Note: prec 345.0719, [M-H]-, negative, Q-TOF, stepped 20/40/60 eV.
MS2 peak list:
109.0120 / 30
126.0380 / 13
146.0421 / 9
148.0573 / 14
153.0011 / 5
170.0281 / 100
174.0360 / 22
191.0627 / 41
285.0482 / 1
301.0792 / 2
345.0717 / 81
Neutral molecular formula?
C17H15FN2O3S
Structural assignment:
O=C(O)CC(NC(=O)Cc1c[nH]c2ccc(F)cc12)c1cccs1
Identify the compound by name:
3-[2-(5-fluoro-1H-indol-3-yl)acetamido]-3-(thiophen-2-yl)propanoic acid
